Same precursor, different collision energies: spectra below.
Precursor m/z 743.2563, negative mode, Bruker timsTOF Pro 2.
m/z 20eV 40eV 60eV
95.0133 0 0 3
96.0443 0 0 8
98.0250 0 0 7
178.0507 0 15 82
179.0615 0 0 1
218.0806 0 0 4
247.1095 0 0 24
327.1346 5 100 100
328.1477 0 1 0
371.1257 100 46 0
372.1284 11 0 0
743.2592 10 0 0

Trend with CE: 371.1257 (C19H19N2O6-) dominant early, 327.1346 (C18H19N2O4-) dominant late.
{"adduct": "[2M-H]-", "formula": "C19H20N2O6", "smiles": "COc1ccc(CN2CC(C(=O)NCc3ccc(C(=O)O)o3)CC2=O)cc1"}
